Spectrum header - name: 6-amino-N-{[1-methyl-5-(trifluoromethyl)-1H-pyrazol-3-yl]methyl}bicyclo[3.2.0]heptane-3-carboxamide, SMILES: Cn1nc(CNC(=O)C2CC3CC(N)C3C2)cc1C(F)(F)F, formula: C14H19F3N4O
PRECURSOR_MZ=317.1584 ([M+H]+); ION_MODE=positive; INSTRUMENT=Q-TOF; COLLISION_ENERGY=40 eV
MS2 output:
FAINT (≤ 5 %) | 180.075
MODERATE (5–30 %) | 77.039 91.055 110.097
INTENSE (> 30 %) | 93.071 163.048
